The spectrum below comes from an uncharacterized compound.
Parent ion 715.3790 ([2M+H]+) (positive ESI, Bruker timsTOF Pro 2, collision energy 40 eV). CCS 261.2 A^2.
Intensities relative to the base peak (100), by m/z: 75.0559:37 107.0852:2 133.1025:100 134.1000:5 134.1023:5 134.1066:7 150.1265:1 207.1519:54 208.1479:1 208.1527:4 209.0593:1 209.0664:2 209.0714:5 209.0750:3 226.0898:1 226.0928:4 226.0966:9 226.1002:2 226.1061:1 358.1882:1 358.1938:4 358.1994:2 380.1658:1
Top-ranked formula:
C20H24FN3O2
Structure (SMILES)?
Cc1ccc(C)c(C(C)NC(=O)CNC(=O)NCc2ccc(F)cc2)c1
